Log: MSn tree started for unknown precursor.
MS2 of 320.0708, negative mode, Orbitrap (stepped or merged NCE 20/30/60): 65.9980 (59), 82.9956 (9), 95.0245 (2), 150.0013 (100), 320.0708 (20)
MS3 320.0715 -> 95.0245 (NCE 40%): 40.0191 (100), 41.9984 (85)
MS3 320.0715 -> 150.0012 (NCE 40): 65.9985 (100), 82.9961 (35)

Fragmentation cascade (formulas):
C14H14N3O4S- -(C10H11NO3S)-> C4H3N2O-
C14H14N3O4S- -(C7H10N2O3)-> C7H4NOS-
Q: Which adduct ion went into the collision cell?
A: [M-H]-
Q: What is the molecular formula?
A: C14H15N3O4S
Q: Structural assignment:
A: NC(=O)C1(O)CCN(C(=O)c2cc(-c3cccs3)on2)CC1
